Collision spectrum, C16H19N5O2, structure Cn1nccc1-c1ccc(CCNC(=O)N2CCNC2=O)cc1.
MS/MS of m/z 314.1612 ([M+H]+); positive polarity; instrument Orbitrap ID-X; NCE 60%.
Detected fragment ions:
mz|intensity|ion
42.0338|3|C2H4N+
87.0552|4|C3H7N2O+
117.0698|4|
130.0650|3|C9H8N+
143.0728|7|
144.0806|20|
157.0759|14|C10H9N2+
158.0963|11|
170.0838|4|C11H10N2+
172.0994|71|C11H12N2+
185.1073|31|C12H13N2+
228.1131|100|C13H14N3O+
